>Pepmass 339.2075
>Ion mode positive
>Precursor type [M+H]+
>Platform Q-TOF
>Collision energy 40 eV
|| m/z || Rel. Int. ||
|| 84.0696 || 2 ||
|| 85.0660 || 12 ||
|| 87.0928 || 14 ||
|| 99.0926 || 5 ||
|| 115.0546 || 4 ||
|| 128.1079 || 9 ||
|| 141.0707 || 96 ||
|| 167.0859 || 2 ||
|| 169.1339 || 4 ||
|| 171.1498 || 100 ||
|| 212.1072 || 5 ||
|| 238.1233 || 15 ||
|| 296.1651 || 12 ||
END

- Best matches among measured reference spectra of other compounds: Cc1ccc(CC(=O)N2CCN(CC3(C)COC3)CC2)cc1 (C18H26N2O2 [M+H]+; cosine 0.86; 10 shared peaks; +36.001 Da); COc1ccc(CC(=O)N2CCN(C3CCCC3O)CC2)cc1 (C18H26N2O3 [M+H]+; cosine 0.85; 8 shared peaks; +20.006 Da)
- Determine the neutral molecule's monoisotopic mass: 338.1994
- Candidate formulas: C16H29F3N2S (-0.4 ppm), C21H26N2O2 (+2.4 ppm), C18H30N2O2S (-7.6 ppm); 30 CHNOPSFCl formulas within 10 ppm
- Elemental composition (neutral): C21H26N2O2
- So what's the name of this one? 2-(naphthalen-2-yl)-1-{4-[(oxolan-2-yl)methyl]piperazin-1-yl}ethan-1-one
- Putative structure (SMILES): O=C(Cc1ccc2ccccc2c1)N1CCN(CC2CCCO2)CC1
